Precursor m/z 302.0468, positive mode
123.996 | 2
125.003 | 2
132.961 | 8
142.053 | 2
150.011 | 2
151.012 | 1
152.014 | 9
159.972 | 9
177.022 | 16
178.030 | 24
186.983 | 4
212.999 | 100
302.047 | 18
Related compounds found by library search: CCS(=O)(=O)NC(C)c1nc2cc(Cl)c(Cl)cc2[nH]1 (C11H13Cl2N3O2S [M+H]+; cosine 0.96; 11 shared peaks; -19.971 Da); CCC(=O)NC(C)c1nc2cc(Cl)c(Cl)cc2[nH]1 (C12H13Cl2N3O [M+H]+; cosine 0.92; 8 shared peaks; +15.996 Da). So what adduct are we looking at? [M+H]+. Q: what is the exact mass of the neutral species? 301.0385. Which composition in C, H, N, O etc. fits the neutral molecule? C12H13Cl2N3O2. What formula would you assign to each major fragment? 212.999 C9H7Cl2N2+; 186.983 C7H5Cl2N2+; 177.022 C9H6ClN2+. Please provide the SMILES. COCC(=O)NC(C)c1nc2cc(Cl)c(Cl)cc2[nH]1. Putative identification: N-[1-(5,6-dichloro-1H-1,3-benzodiazol-2-yl)ethyl]-2-methoxyacetamide. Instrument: Bruker timsTOF Pro 2. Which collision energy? 20/40/60 eV combined.
